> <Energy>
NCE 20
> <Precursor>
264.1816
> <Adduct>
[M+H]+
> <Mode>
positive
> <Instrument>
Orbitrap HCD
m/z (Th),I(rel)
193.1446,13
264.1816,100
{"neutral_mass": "263.1746", "formula": "C13H21N5O", "smiles": "N1(C(=O)NCC)CCn2c(nnc2C2CCCC2)C1"}
